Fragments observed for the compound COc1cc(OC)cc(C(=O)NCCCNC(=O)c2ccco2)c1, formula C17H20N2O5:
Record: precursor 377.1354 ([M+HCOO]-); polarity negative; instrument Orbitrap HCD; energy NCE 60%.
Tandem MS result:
67.0188:6 <C4H3O->, 44.9979:100, 41.9983:34 <CNO->
